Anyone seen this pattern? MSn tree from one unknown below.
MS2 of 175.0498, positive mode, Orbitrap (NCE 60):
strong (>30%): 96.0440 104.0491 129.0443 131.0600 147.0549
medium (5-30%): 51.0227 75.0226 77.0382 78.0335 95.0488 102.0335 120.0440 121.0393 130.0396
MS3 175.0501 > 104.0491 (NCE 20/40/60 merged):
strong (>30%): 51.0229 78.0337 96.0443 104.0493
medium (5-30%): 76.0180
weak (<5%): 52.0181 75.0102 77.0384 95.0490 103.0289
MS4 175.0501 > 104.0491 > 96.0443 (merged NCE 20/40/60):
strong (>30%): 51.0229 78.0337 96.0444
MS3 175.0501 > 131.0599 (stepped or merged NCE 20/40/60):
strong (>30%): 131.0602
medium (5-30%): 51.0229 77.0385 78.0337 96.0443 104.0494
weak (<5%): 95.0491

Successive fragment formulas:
C9H7N2O2+ -(CO2)-> C8H7N2+
Question: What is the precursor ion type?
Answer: [M+H]+
Question: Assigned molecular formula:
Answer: C9H6N2O2
Question: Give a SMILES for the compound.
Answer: O=C(O)c1ccc2cnccc2n1
